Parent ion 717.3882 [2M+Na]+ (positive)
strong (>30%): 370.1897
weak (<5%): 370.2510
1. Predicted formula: C22H25N3O
2. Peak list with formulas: 370.1897 C22H25N3NaO+
3. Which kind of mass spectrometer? Bruker timsTOF Pro 2
4. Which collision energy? stepped 20/40/60 eV
5. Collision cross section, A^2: 270.2
